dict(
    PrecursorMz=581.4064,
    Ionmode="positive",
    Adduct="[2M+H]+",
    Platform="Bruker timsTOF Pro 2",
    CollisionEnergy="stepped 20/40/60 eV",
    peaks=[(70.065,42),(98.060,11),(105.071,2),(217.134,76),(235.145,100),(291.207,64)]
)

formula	C17H26N2O2
smiles	CC(C)(C)OCc1cccc(CNC(=O)N2CCCC2)c1
